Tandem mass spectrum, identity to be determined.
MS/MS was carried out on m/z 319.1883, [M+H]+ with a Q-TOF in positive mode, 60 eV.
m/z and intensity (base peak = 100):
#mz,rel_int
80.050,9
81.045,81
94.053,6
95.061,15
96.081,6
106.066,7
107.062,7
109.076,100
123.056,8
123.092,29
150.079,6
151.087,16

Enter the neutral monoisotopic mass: 318.1804. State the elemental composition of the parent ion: C15H23N6O2+. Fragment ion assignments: 151.087 C8H11N2O+; 123.092 C7H11N2+; 109.076 C6H9N2+; 95.061 C5H7N2+; 81.045 C4H5N2+. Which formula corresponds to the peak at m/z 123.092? C7H11N2+. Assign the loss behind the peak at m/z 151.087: C7H12N4O. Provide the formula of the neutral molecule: C15H22N6O2. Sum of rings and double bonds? 8. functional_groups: amide; pyrazole. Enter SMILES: CCn1cc(C2OCCCC2NC(=O)C(C)n2cncn2)cn1.
